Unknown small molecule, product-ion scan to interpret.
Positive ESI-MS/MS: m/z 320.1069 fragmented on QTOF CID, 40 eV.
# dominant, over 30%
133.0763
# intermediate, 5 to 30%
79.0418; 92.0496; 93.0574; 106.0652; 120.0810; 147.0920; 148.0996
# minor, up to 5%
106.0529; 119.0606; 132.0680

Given [M+H]+, one obtains M = 320.1069 - 1.0073 = 319.0996 Da.
Elemental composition C15H17N3O3S (+1.8 ppm, RDBE 9), picked from 60 formulas within 10 ppm.
Diagnostic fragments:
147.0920 C9H11N2+, loss of C6H7NO3S
133.0763 C8H9N2+, loss of C7H9NO3S
93.0574 C6H7N+, loss of C9H11N2O3S
92.0496 C6H6N+, loss of C9H12N2O3S
79.0418 C5H5N+, loss of C10H13N2O3S
Fragment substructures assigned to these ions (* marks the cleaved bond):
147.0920 *N(Cc1cccnc1)C1CC1
93.0574 *Cc1cccnc1
92.0496 *Cc1cccnc1
79.0418 *c1cccnc1
Output: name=N-cyclopropyl-6-methoxy-N-[(pyridin-3-yl)methyl]pyridine-3-sulfonamide; formula=C15H17N3O3S; smiles=O=S(=O)(c1ccc(OC)nc1)N(Cc1cccnc1)C1CC1
